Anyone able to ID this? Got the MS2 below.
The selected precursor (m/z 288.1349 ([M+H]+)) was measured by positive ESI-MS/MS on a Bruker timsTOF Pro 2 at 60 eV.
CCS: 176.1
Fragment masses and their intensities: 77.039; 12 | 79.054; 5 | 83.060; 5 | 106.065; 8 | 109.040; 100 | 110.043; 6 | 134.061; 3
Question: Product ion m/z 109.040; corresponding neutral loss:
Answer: C10H13NO2
Question: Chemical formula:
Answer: C15H17N3O3
Question: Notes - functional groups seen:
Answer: carboxylic acid; amide; benzene ring; pyrazole
Question: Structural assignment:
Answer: C(=O)(O)c1ccc(NC(=O)c2cc(C)nn2CC)cc1C
